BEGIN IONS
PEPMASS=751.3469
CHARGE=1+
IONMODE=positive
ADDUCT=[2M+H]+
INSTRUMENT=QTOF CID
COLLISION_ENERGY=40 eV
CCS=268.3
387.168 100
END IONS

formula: C21H21N5O2
